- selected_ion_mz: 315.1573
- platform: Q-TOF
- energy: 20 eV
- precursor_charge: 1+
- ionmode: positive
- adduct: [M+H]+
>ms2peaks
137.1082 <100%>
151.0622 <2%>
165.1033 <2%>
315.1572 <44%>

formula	C15H18N6O2
smiles	COc1cnc(-c2noc(C(C)c3c(C)nn(C)c3C)n2)cn1
